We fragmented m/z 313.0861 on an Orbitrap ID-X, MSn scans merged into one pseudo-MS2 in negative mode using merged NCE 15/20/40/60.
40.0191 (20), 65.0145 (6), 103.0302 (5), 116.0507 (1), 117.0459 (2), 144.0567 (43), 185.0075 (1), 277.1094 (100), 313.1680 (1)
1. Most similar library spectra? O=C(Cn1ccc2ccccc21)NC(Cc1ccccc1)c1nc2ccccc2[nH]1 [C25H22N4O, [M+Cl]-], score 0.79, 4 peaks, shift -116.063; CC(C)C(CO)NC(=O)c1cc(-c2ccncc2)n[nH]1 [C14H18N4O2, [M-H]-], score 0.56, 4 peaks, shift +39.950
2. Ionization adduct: [M+Cl]-
3. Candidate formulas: C16H14N4O (-0.2 ppm), C8H15F5N4O (+0.3 ppm), C8H16ClFN8 (-1.3 ppm), C16H22S2 (+1.5 ppm); 11 CHNOPSFCl formulas within 5 ppm
4. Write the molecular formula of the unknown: C16H14N4O
5. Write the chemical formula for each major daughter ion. 277.1094 C16H13N4O-, 144.0567 C8H6N3-, 65.0145 C3HN2-, 40.0191 C2H2N-
6. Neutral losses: ClH (hydrogen chloride) to 277.1094
7. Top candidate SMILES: O=C(NCc1ccccc1)c1cc(-c2ccncc2)n[nH]1
